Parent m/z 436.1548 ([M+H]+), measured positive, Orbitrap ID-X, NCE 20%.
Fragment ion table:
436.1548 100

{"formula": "C21H21N7O2S"}
